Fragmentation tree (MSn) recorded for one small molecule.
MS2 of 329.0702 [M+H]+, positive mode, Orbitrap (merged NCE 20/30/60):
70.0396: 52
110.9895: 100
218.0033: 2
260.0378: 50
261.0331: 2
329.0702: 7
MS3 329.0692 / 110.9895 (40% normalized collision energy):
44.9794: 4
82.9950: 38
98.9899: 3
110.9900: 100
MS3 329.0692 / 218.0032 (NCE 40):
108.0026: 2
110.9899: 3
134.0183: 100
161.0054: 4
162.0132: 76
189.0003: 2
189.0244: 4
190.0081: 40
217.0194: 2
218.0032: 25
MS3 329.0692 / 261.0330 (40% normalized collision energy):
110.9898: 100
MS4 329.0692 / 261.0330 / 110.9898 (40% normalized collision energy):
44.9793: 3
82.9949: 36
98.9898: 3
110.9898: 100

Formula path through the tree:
C15H13N4O3S+, minus C10H10N4O2 gives C5H3OS+
C15H13N4O3S+, minus C4H7N4 gives C11H6O3S+
What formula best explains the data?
C15H12N4O3S
Tentative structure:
COc1cc(C=Nn2cnnc2)ccc1OC(=O)c1cccs1
